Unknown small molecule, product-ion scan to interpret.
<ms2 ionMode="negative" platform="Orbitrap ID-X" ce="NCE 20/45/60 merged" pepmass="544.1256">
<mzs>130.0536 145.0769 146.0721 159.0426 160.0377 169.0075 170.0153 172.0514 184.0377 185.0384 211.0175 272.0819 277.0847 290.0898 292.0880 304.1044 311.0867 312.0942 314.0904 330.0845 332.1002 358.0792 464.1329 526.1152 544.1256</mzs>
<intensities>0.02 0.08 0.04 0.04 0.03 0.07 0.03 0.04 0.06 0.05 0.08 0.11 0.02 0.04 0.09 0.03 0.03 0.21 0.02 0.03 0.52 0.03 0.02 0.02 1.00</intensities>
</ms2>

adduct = [M-H]-
formula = C25H22F3N5O4S
smiles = Cc1c(-c2ccnn2C)cc(C(=O)NCc2ccc(S(C)(=O)=O)cn2)c(=O)n1-c1cccc(C(F)(F)F)c1
